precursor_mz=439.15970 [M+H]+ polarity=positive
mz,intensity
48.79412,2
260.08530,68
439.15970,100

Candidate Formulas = C19H28F2O7S (+0.1 ppm), C23H23FN4O2S (-0.3 ppm), C13H28ClFN4O9 (-1.1 ppm); 115 CHNOPSFCl formulas within 5 ppm
Formula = C23H23FN4O2S
Rdbe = 14
Smiles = CCC(SC1=Nc2ccccc2C2=NC(C(C)C)C(=O)N12)C(=O)Nc1ccc(F)cc1
Instrument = Orbitrap ID-X
Collision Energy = NCE 20%
